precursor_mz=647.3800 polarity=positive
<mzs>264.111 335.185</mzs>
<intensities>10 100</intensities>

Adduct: [2M+Na]+
Neutral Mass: 312.1950
Formula: C18H24N4O
Fragments: 335.185 C18H24N4NaO+; 264.111 C14H15N3NaO+
Smiles: CN(C(=O)NCc1nccn1CCCc1ccccc1)C1CC1
Instrument: Bruker timsTOF Pro 2
Collision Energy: 40 eV
Ccs: 265.2
